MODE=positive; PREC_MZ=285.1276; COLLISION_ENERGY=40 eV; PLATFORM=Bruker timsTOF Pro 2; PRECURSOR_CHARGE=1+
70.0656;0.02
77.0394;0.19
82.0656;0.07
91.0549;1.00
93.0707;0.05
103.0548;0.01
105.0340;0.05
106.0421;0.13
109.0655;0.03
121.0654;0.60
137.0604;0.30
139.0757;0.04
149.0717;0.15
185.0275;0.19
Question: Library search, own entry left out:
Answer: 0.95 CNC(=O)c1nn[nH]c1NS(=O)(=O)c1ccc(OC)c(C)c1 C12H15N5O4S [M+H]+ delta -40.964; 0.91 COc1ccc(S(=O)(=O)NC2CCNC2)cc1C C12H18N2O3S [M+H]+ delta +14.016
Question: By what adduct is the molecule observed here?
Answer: [M+H]+
Question: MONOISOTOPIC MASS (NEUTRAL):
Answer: 284.1195
Question: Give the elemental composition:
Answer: C13H20N2O3S
Question: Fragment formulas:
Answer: 185.0275 C8H9O3S+, 121.0654 C8H9O+, 106.0421 C7H6O+, 105.0340 C7H5O+, 93.0707 C7H9+, 91.0549 C7H7+, 82.0656 C5H8N+, 77.0394 C6H5+
Question: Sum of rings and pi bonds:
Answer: 5
Question: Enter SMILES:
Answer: COc1ccc(S(=O)(=O)N2CCC(CN)C2)cc1C
